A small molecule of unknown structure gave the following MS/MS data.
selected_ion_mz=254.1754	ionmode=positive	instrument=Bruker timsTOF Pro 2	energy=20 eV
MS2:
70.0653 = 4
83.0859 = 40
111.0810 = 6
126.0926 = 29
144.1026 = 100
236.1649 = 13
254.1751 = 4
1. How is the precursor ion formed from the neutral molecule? [M+H]+
2. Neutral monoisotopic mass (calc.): 253.1678
3. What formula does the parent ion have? C14H24NO3+
4. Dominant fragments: 236.1649 C14H22NO2+, 144.1026 C7H14NO2+, 126.0926 C7H12NO+, 111.0810 C7H11O+, 83.0859 C6H11+, 70.0653 C4H8N+
5. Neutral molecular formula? C14H23NO3
6. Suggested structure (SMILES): CC(CN(C(=O)C1CCCCC1)C1CC1)C(=O)O
